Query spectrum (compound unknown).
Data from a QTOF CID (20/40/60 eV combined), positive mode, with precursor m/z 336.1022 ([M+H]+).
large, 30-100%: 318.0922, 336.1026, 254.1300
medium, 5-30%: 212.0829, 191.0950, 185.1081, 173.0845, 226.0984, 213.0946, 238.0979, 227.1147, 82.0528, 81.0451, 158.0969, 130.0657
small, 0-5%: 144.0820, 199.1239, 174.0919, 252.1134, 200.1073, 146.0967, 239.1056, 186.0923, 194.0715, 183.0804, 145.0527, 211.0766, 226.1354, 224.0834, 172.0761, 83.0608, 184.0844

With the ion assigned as [M+H]+, the free molecule has mass 336.1022 - 1.0073 = 335.0949.
78 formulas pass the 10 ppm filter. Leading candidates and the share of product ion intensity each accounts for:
C15H15ClFN5O 0.0 ppm, 99%
C15H17N3O4S +2.8 ppm, 100%
C13H14FN7OS -4.6 ppm, 99%
Fragment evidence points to C15H17N3O4S; deviation +2.8 ppm, 9 rings plus double bonds.
Product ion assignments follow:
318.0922 C15H16N3O3S+, loss of water (H2O)
191.0950 C11H13NO2+, loss of C4H5N2O2S
173.0845 C11H11NO+, loss of C4H7N2O3S
82.0528 C4H6N2+, loss of C11H12NO4S
81.0451 C4H5N2+, loss of C11H13NO4S
Bond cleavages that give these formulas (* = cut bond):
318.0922 *C(=O)c1cc2c(cc1NS(=O)(=O)c1cn(C)cn1)CCCC2
191.0950 *Nc1cc2c(cc1C(=O)O)CCCC2
173.0845 *Nc1cc2c(cc1C(*)=O)CCCC2
82.0528 *c1cn(C)cn1
Record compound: 3-(1-methyl-1H-imidazole-4-sulfonamido)-5,6,7,8-tetrahydronaphthalene-2-carboxylic acid [C15H17N3O4S] Cn1cnc(S(=O)(=O)Nc2cc3c(cc2C(=O)O)CCCC3)c1
